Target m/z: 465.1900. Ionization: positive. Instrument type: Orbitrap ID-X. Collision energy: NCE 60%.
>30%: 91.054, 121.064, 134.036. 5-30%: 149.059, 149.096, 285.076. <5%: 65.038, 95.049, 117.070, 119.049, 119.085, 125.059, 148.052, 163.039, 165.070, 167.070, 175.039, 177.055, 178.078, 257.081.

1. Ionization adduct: [M+H-H2O]+
2. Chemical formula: C27H30O8
3. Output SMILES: CCOC(=O)C(Oc1ccccc1OC)C(O)c1cc(OC)c(OCc2ccccc2)c(OC)c1
